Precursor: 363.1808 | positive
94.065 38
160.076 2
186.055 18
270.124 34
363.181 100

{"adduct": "[M+H]+", "formula": "C21H22N4O2", "precursor_ion": "C21H23N4O2+", "fragments": "270.124 C15H16N3O2+; 186.055 C11H8NO2+; 94.065 C6H8N+", "smiles": "C1CN(Cc2cccnc2)CCN1C(=O)c1ccnc2ccc(OC)cc12", "instrument": "Orbitrap ID-X", "collision_energy": "NCE 20%"}
